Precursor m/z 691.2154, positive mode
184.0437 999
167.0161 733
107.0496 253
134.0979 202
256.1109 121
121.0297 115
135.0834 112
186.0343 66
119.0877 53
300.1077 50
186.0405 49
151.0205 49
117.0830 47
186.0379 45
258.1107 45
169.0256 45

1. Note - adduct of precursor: [2M+H]+
2. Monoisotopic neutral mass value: 345.1035
3. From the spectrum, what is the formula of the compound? C18H19NO4S
4. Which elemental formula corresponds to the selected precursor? C36H39N2O8S2+
5. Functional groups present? carboxylic acid; amide; benzene ring
6. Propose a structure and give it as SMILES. CCC(NC(=O)c1ccc(S(C)=O)cc1)(C(=O)O)c1ccccc1
7. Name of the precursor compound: 2-[(4-methanesulfinylphenyl)formamido]-2-phenylbutanoic acid
8. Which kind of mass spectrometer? Bruker timsTOF Pro 2
9. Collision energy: 60 eV
10. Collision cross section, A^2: 256.3
